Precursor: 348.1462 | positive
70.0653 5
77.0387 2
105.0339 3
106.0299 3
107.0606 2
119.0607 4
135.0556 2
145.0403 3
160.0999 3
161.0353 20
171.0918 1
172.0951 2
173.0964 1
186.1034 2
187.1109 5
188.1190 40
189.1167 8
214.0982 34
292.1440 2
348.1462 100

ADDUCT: [M+H]+
CANDIDATE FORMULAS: C19H17N5O2 (+2.0 ppm), C15H22FNO7 (+2.6 ppm), C12H27Cl2N3O4 (+3.1 ppm), C14H17F4N5O (+5.8 ppm), C10H25N3O8S (+7.7 ppm); 64 CHNOPSFCl formulas within 10 ppm
FORMULA: C19H17N5O2
DIAGNOSTIC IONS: 77.0387 = phenyl
GROUPS: amide, benzene ring, furan, imidazole, pyrazole
SMILES: Cc1nc(-c2ccc(NC(=O)c3cc(-c4ccco4)[nH]n3)cc2)[nH]c1C
INSTRUMENT: Bruker timsTOF Pro 2
COLLISION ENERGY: 20/40/60 eV combined
CCS: 194.6
